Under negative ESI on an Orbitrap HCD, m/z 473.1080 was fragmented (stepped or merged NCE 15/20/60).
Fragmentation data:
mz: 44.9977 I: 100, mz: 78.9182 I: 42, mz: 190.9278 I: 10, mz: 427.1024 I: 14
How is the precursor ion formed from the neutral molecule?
[M+HCOO]-
Anyone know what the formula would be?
C22H25BrN2O2
Determine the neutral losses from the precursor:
CH2O2 (formic acid from the adduct) to 427.1024
Substructure-indicative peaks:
78.9182 = bromide
What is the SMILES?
Cc1ccccc1CNC(=O)C1(C)CCCN(C(=O)c2ccccc2Br)C1
Compound:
1-(2-bromobenzoyl)-3-methyl-N-[(2-methylphenyl)methyl]piperidine-3-carboxamide
